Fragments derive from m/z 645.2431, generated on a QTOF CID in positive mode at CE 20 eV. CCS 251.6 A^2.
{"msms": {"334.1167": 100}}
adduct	[2M+Na]+
neutral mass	311.1270
formula	C17H17N3O3
fragments	334.1167 C17H17N3NaO3+
